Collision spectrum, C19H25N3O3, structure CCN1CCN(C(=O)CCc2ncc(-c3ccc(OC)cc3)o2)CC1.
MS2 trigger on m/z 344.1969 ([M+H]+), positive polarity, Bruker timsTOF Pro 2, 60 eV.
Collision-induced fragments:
mz = [77.039,79.055,91.055,103.055,105.070,115.123,118.041,133.065,135.045,147.081,188.071]
intensity = [26,30,22,36,20,22,69,999,107,21,67]
Collision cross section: 190.4
